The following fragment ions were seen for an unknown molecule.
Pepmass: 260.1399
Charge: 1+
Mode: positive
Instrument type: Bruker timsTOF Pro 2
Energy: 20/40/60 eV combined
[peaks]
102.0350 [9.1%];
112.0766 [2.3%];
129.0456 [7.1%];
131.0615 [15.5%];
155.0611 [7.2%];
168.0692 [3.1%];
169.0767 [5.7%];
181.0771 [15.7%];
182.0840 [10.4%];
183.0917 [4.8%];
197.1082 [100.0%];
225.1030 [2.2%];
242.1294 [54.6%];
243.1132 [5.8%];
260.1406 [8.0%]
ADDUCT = [M+H]+
NEUTRAL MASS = 259.1321
NEUTRAL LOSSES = H2O (water) to 242.1294
FORMULA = C14H17N3O2
SMILES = NC(=O)CC1(O)CCCN(c2ccc(C#N)cc2)C1
